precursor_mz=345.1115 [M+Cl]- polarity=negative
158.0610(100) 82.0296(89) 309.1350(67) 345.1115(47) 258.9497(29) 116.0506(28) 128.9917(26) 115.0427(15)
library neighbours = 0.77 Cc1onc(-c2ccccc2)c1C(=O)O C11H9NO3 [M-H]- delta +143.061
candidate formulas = C14H24F2O3S (+2.2 ppm), C17H18N4O2 (-2.8 ppm), C8H20FN8O2P (-3.2 ppm); 16 CHNOPSFCl formulas within 5 ppm
formula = C17H18N4O2
precursor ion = C17H18ClN4O2-
rdbe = 11
smiles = Cc1onc(-c2ccccc2)c1C(=O)NCCCn1ccnc1
instrument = Orbitrap ID-X, MSn scans merged into one pseudo-MS2
collision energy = merged NCE 15/20/40/60
